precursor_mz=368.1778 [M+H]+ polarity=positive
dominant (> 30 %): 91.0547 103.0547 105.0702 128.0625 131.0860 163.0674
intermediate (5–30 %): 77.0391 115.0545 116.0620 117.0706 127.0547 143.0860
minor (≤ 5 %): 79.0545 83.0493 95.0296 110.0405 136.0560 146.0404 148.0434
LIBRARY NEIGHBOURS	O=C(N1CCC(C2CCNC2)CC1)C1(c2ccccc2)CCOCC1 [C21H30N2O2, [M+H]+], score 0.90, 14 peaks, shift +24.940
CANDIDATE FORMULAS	C21H22FN3O2 (+2.5 ppm), C16H28F2NO4P (-5.1 ppm), C15H27F2N3O3S (-9.8 ppm); 57 CHNOPSFCl formulas within 10 ppm
FORMULA	C21H22FN3O2
SMILES	Cn1c(CNC(=O)C2(c3ccccc3)CCOCC2)nc2cc(F)ccc21
INSTRUMENT	Bruker timsTOF Pro 2
COLLISION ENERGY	60 eV
CCS	185.9
